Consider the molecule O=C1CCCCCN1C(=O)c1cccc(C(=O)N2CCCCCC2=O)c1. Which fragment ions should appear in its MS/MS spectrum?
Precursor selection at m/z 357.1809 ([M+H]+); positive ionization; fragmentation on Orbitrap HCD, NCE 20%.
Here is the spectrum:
Ion m/z: 244.0969,262.1074,96.0808,357.1809
Relative intensity: 100,30,6,3
